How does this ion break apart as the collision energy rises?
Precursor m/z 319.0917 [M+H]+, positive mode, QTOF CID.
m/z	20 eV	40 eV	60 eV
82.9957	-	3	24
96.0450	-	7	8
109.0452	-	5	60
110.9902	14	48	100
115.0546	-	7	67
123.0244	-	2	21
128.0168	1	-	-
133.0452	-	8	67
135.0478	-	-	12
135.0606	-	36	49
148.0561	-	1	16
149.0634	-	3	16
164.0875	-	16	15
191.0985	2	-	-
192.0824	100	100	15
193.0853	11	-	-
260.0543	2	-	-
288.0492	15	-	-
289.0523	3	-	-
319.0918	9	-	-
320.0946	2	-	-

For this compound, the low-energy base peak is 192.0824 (C11H11FNO+) and the high-energy base peak is 110.9902 (C5H3OS+).
Question: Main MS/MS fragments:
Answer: 288.0492 C15H11FNO2S+, 192.0824 C11H11FNO+, 164.0875 C10H11FN+, 148.0561 C9H7FN+, 135.0606 C9H8F+, 133.0452 C9H6F+, 115.0546 C9H7+, 110.9902 C5H3OS+
Question: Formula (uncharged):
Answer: C16H15FN2O2S
Question: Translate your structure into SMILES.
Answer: CN1C(=O)CC(NC(=O)c2ccsc2)C1c1ccc(F)cc1
